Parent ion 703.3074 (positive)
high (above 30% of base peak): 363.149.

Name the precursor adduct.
[2M+Na]+
Molecular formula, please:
C20H21FN2O2
Instrument:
Bruker timsTOF Pro 2
CE:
40 eV
Collision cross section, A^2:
268.4
